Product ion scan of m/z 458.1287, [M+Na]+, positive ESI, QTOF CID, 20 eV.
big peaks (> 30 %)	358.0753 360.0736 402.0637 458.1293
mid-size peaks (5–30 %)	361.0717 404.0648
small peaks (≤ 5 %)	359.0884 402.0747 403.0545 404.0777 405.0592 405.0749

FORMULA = C21H26ClN3O3S
SMILES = CC1CC(CNC(=O)OC(C)(C)C)CN1C(=O)c1csc(-c2ccc(Cl)cc2)n1
